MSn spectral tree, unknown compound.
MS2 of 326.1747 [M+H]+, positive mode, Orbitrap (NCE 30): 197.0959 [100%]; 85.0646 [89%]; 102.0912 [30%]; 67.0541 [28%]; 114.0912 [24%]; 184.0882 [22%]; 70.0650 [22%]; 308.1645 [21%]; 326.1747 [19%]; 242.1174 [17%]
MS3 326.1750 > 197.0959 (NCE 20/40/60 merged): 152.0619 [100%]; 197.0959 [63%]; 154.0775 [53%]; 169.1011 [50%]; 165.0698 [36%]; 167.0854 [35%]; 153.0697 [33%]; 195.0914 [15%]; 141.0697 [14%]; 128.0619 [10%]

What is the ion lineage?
C20H24NO3+ -(C6H11NO2)-> C14H13O+
Formula	C20H23NO3
Smiles	Cc1ccc(-c2ccc(OCC(=O)NCC3CCCO3)cc2)cc1
